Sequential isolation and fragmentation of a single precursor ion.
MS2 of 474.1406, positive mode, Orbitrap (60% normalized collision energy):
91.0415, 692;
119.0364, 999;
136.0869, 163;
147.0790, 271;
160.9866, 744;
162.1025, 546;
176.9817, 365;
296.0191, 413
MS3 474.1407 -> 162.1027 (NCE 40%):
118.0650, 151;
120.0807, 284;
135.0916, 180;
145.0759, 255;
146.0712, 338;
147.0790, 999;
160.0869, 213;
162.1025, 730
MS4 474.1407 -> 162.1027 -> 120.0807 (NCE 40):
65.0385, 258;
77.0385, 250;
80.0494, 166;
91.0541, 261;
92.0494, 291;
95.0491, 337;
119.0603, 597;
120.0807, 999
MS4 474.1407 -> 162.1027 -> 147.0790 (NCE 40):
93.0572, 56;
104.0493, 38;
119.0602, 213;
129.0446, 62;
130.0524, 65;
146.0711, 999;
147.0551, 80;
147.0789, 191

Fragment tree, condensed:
C22H22F2N5O3S+ -(C13H10F2N2O3S)-> C9H12N3+ -(CH2N2)-> C8H10N+
C22H22F2N5O3S+ -(C13H10F2N2O3S)-> C9H12N3+ -(CH3)-> C8H9N3+
ADDUCT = [M+H]+
FORMULA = C22H21F2N5O3S
SMILES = N1(C(=O)c2cccc(NS(=O)(=O)c3ccc(F)c(F)c3)c2)CCCC(c2ccnc(N)n2)C1
